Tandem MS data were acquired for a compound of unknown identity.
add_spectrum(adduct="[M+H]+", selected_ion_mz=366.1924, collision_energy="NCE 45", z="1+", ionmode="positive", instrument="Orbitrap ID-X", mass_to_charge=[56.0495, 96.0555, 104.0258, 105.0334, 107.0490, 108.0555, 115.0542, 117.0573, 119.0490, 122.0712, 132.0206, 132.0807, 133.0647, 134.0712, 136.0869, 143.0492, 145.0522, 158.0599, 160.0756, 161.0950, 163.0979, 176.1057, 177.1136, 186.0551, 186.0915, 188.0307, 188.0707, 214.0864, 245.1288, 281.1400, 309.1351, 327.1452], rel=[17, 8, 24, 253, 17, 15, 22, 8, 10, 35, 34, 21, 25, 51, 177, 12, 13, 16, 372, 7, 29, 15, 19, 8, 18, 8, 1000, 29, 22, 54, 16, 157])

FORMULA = C20H23N5O2
SMILES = c1cc(C(=O)N2CCCN(c3cccnn3)CC2)ccc1C(=O)NC1CC1
